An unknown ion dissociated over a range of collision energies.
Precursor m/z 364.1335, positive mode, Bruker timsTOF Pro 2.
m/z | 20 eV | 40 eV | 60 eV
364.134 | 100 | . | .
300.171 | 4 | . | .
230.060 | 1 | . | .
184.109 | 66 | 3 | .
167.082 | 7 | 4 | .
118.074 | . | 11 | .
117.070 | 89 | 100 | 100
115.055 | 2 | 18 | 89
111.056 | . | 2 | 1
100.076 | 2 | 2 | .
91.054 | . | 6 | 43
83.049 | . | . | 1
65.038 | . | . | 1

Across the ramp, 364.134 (C17H22N3O4S+) is the base peak at the low end and 117.070 (C9H9+) at the high end.
Adduct	[M+H]+
Fragments	184.109 C8H14N3O2+, 117.070 C9H9+, 115.055 C9H7+, 91.054 C7H7+
Formula	C17H21N3O4S
Smiles	n1oc(C2CCC(CNS(=O)(=O)C3Cc4ccccc4C3)O2)nc1C
Name	N-{[(2R,5S)-5-(3-methyl-1,2,4-oxadiazol-5-yl)oxolan-2-yl]methyl}-2,3-dihydro-1H-indene-2-sulfonamide
